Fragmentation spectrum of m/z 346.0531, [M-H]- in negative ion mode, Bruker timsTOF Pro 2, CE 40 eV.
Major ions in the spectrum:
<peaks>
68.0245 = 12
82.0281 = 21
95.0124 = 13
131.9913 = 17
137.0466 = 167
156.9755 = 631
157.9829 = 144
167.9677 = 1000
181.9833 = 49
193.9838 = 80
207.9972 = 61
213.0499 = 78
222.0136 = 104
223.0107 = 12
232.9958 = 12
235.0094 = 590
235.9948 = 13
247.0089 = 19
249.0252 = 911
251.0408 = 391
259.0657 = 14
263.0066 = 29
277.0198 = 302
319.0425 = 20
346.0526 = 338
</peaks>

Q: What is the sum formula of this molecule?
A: C15H14ClN5OS
Q: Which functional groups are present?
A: amide; benzene ring; piperidine; thiazole; aryl chloride
Q: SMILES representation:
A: O=C(c1c[nH]nn1)N1CCC(c2nc3cc(Cl)ccc3s2)CC1
